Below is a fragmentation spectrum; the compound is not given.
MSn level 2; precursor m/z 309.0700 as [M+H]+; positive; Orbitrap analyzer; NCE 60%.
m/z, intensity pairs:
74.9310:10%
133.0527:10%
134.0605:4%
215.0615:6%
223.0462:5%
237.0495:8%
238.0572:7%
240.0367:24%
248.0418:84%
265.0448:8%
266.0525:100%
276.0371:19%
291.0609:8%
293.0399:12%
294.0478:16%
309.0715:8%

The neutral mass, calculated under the [M+H]+ assumption, is 309.0700 - 1.0073 = 308.0627 Da.
Mass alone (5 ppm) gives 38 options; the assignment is C17H12N2O2S, error +2.5 ppm, RDBE 13.
MS2 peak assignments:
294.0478 C16H10N2O2S+, loss of a methyl radical (CH3)
293.0399 C16H9N2O2S+, loss of CH4
291.0609 C17H11N2OS+, loss of water (H2O)
276.0371 C16H8N2OS+, loss of CH5O
266.0525 C15H10N2OS+, loss of C2H3O
265.0448 C15H9N2OS+, loss of C2H4O
248.0418 C15H8N2S+, loss of C2H5O2
Interpreted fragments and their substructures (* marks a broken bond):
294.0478 *Oc1cccc(-c2cc(-c3cccs3)c(C#N)c(=O)[nH]2)c1
293.0399 *Oc1cccc(-c2cc(-c3cccs3)c(C#N)c(=O)[nH]2)c1
276.0371 *c1cccc(-c2cc(-c3cccs3)c(C#N)c(=O)[nH]2)c1
Structure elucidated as COc1cccc(-c2cc(-c3cccs3)c(C#N)c(=O)[nH]2)c1; its formula is C17H12N2O2S.
